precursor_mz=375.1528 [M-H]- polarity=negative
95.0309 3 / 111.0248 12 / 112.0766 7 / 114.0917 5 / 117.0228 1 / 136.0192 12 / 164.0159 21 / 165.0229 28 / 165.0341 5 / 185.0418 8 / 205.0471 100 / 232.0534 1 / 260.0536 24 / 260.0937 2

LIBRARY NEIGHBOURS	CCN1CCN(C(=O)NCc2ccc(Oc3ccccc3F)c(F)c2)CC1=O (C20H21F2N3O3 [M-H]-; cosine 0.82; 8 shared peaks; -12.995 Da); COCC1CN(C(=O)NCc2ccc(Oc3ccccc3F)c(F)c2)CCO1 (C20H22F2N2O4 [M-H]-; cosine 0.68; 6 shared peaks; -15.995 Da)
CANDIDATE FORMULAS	C12H24ClF3N6O2 (-0.2 ppm), C20H22F2N2O3 (+0.6 ppm), C15H22F6N2O2 (+4.1 ppm), C22H29ClOS (-7.1 ppm); 93 CHNOPSFCl formulas within 10 ppm
FORMULA	C20H22F2N2O3
PRECURSOR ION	C20H21F2N2O3-
GROUPS	urea; benzene ring; morpholine; aryl fluoride
SMILES	CCC1COCCN1C(=O)NCc1ccc(Oc2ccccc2F)c(F)c1
INSTRUMENT	Bruker timsTOF Pro 2
COLLISION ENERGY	40 eV
CCS	196.1
